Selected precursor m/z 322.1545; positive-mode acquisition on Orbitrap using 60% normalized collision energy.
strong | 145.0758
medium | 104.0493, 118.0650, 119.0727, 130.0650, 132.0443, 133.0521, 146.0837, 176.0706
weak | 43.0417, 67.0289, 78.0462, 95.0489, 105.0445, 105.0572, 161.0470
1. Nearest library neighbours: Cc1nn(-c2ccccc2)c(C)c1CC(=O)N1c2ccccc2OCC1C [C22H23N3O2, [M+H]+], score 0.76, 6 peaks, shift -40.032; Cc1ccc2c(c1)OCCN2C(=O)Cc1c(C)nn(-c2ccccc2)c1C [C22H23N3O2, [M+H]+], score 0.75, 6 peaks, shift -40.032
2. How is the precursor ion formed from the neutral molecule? [M+H]+
3. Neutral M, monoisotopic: 321.1477
4. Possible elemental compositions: C19H19N3O2 (-1.6 ppm), C10H21FN7O2P (-1.9 ppm), C14H19F4N3O (+2.5 ppm), C8H21F2N5O6 (+3.8 ppm), C14H22F3N3S (-4.5 ppm); 17 CHNOPSFCl formulas within 5 ppm
5. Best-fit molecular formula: C19H19N3O2
6. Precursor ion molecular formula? C19H20N3O2+
7. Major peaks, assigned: 176.0706 C10H10NO2+; 146.0837 C9H10N2+; 145.0758 C9H9N2+; 130.0650 C9H8N+; 104.0493 C7H6N+
8. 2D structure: COc1ccc(C(C#N)N2CCC(c3ccccc3)=N2)cc1OC
